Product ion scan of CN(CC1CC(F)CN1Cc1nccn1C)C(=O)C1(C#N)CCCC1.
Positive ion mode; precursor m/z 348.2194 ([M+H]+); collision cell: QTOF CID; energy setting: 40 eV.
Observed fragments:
95.0605 : 100%, 266.1673 : 13%, 223.1251 : 11%, 114.0720 : 6%, 135.0926 : 5%, 94.0654 : 3%
CCS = 176.1
